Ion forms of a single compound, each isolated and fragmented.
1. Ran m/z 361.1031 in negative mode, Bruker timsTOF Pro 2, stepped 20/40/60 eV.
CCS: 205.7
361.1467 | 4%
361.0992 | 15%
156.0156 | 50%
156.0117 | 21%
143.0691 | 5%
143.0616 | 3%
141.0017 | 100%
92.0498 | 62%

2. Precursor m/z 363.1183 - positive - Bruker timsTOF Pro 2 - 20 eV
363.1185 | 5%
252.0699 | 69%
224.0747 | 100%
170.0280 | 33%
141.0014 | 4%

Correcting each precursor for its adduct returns 362.1104 from 361.1031 as [M-H]-; 362.1110 from 363.1183 as [M+H]+.
FORMULA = C18H19FN2O3S
FRAGMENTS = from the [M-H]- precursor, 156.0117 C6H6NO2S-, 141.0017 C6H5O2S-, 92.0498 C6H6N-
SMILES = O=C(Nc1ccccc1F)C1CCN(S(=O)(=O)c2ccccc2)CC1
